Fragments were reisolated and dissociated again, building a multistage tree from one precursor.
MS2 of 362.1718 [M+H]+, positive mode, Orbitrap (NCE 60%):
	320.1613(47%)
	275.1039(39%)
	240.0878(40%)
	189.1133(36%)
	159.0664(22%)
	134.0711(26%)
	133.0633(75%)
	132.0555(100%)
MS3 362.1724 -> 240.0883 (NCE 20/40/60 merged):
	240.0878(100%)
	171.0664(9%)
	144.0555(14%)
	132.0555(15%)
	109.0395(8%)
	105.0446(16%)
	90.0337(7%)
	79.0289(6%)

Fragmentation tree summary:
C19H20N7O+ -(C7H10N2)-> C12H10N5O+
Empirical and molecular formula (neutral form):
C19H19N7O
Deduced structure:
CCn1cc(C2CC(=O)Nc3c2c(C)nn3-c2nc3ccccc3[nH]2)cn1
Record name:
1-(1H-1,3-BENZODIAZOL-2-YL)-4-(1-ETHYL-1H-PYRAZOL-4-YL)-3-METHYL-1H,4H,5H,6H,7H-PYRAZOLO[3,4-B]PYRIDIN-6-ONE
